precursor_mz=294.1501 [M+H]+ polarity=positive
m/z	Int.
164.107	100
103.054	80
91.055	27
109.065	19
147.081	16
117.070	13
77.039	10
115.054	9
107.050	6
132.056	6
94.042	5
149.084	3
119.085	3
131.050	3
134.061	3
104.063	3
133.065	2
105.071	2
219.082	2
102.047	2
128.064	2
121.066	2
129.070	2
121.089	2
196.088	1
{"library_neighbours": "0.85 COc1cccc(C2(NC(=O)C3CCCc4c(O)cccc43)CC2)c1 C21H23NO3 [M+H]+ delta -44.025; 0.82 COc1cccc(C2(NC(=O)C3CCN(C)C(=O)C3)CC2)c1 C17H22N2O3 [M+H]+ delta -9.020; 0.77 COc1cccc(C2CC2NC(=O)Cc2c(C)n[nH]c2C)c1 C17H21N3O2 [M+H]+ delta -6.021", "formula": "C19H19NO2", "fragments": "164.107 C10H14NO+; 147.081 C10H11O+; 117.070 C9H9+; 115.054 C9H7+; 109.065 C7H9O+; 103.054 C8H7+; 91.055 C7H7+; 77.039 C6H5+", "smiles": "COc1ccc(C2(NC(=O)C3Cc4ccccc43)CC2)cc1", "instrument": "Bruker timsTOF Pro 2", "collision_energy": "40 eV"}
